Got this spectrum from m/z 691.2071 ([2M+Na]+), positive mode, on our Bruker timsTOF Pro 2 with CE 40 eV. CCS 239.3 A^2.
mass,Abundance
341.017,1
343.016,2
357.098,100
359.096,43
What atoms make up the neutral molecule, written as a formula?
C17H19ClN2O3
